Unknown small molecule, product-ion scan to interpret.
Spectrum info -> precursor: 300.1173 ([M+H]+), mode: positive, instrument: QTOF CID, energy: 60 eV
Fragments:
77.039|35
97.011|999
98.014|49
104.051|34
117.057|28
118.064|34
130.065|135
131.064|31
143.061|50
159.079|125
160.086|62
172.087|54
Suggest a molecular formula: C16H17N3OS. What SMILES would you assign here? OCCn1nc(-c2ccccc2)cc1NCc1ccsc1.
